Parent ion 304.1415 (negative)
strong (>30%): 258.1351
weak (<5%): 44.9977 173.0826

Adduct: [M+HCOO]-
Neutral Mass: 259.1433
Formula: C13H17N5O
Groups: amide; primary amine; benzene ring
Smiles: CC(CN)C(=O)Nc1cccc(Cn2cncn2)c1
Instrument: Orbitrap ID-X
Collision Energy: NCE 20
